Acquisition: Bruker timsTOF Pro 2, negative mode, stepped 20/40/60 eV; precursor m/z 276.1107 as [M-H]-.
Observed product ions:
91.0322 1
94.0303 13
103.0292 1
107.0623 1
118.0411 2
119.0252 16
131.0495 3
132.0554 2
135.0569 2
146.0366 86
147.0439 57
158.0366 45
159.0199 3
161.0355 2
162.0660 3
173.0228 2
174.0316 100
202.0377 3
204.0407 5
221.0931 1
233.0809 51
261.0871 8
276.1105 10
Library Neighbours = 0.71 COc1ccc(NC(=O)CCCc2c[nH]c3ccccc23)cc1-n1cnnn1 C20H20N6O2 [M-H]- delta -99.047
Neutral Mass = 277.1175
Formula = C12H15N5O3
Fragments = 261.0871 C11H11N5O3-; 158.0366 C8H4N3O-; 147.0439 C9H7O2-; 146.0366 C7H4N3O-
Smiles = CCOCC(=O)Nc1ccc(OC)c(-n2cnnn2)c1
